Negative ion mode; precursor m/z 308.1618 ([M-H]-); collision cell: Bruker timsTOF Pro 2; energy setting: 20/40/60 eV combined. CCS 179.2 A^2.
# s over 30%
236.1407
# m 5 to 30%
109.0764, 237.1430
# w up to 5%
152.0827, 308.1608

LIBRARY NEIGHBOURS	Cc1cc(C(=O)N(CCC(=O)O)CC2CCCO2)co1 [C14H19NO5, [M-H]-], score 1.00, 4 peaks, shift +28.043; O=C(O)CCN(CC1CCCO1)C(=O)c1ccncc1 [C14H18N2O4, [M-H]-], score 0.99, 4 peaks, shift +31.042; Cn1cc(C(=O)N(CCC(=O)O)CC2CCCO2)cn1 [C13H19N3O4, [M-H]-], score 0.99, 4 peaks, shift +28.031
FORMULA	C15H23N3O4
PRECURSOR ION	C15H22N3O4-
SMILES	CC(C)c1cc(C(=O)N(CCC(=O)O)CC2CCCO2)n[nH]1
